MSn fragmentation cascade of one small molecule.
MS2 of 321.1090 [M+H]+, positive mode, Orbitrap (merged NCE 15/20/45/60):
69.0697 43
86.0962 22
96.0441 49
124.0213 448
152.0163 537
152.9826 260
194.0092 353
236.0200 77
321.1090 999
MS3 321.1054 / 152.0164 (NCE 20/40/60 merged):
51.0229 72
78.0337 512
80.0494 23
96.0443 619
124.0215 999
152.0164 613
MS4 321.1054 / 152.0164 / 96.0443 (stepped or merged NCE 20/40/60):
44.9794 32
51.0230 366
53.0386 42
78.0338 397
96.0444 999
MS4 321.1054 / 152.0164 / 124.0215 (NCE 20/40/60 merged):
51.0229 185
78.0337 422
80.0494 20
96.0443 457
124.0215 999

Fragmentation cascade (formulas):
C16H21N2OS2+, minus C9H15NS gives C7H6NOS+, minus C2S gives C5H6NO+
C16H21N2OS2+, minus C9H15NS gives C7H6NOS+, minus CO gives C6H6NS+
{"formula": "C16H20N2OS2", "smiles": "Cc1nc(-c2cccs2)c(CCC(=O)NC2CCCC2)s1"}
